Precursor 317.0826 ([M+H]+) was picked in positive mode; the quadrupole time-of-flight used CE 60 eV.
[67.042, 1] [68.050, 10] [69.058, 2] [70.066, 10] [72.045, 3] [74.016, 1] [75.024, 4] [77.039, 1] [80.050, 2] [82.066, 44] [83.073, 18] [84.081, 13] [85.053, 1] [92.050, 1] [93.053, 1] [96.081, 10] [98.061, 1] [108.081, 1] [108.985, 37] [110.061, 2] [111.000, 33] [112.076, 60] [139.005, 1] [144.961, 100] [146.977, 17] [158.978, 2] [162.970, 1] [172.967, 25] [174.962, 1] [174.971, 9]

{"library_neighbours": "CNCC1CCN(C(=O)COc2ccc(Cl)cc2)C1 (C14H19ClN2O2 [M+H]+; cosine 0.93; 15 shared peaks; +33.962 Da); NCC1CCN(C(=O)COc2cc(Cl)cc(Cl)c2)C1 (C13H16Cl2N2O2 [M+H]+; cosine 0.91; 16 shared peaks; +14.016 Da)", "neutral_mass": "316.0745", "formula": "C14H18Cl2N2O2", "smiles": "Clc1cc(OCC(=O)N2CCC(CNC)C2)ccc1Cl"}
